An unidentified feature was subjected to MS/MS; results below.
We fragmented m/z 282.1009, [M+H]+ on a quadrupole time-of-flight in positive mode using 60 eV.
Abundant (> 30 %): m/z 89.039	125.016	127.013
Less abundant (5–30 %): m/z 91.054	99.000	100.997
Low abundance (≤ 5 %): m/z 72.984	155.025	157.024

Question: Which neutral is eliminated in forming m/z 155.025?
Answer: C5H9N3O
Question: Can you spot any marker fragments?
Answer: 125.016 = chlorobenzyl; 91.054 = benzyl/tropylium
Question: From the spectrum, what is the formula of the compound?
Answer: C13H16ClN3O2
Question: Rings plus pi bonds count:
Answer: 7
Question: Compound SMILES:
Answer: c1cc(Cl)cc(CN(C)Cc2nnc(C)o2)c1OC
